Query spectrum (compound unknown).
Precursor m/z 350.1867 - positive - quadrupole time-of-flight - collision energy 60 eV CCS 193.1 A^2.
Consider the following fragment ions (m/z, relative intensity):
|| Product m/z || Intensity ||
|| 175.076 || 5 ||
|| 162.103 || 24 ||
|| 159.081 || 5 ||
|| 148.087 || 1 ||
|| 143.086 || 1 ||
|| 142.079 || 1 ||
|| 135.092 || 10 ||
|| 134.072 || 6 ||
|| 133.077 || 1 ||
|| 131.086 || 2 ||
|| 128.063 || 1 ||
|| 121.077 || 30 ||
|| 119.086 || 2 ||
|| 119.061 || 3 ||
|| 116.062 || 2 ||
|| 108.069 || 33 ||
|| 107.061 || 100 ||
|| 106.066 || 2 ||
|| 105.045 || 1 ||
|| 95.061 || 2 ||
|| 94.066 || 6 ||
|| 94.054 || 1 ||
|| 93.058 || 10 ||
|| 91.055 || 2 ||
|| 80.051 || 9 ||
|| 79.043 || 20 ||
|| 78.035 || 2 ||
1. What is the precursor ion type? [M+H]+
2. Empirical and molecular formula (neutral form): C21H23N3O2
3. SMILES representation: Cc1ccc2c(CN3CCN(c4ccncc4)CC3)cc(=O)oc2c1C
